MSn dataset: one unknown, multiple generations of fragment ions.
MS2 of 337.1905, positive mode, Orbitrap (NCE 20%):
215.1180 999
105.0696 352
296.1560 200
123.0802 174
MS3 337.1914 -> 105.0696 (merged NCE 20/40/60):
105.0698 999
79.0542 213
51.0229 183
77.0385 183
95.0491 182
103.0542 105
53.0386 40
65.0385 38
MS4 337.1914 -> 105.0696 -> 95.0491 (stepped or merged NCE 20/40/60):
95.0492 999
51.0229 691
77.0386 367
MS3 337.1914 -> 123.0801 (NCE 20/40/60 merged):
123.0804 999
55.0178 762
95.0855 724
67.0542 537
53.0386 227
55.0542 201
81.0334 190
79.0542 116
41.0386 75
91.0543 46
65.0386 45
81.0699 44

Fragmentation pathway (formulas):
C21H25N2O2+ -(C13H16N2O2)-> C8H9+
C21H25N2O2+ -(C13H14N2O)-> C8H11O+
Give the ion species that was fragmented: [M+H-H2O]+
What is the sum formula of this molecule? C21H26N2O3
Resolved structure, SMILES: Cc1ccc(Cn2cccc(NC(=O)CC3(O)CCCCC3)c2=O)cc1
